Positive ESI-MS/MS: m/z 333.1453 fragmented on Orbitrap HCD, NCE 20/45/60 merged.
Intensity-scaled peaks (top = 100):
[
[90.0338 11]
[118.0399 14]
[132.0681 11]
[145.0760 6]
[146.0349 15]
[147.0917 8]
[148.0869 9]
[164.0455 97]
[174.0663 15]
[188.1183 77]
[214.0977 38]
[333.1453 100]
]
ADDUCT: [M+H]+
FORMULA: C18H16N6O
SMILES: c1(NC(=O)c2[nH]nc3ncccc23)ccc(-n2nc(C)cc2C)cc1
